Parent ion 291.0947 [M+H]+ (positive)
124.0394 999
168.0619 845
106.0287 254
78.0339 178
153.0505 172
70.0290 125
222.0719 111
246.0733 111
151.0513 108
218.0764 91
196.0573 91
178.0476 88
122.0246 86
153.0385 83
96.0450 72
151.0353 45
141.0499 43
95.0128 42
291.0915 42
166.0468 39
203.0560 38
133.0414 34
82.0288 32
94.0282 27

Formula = C15H12F2N2O2
Fragments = 168.0619 C9H8F2N+; 153.0505 C9H7F2+; 124.0394 C6H6NO2+; 106.0287 C6H4NO+; 78.0339 C5H4N+
Smiles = O=C(c1ccc(O)nc1)N1CCc2c(F)ccc(F)c2C1
Instrument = Bruker timsTOF Pro 2
Collision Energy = 40 eV
Ccs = 171.1
